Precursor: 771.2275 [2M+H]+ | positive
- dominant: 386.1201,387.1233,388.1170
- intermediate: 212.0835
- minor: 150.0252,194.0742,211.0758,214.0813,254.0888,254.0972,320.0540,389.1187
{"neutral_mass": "385.1115", "formula": "C18H24ClNO4S", "precursor_ion": "C36H49Cl2N2O8S2+", "groups": "amide; sulfone; benzene ring; morpholine; aryl chloride", "name": "rac-1-[(2R,3R)-2-(3-chlorophenyl)-3-methylmorpholin-4-yl]-2-(cyclopentanesulfonyl)ethan-1-one", "smiles": "CC1C(c2cccc(Cl)c2)OCCN1C(=O)CS(=O)(=O)C1CCCC1", "instrument": "Bruker timsTOF Pro 2", "collision_energy": "stepped 20/40/60 eV", "ccs": "260.0"}
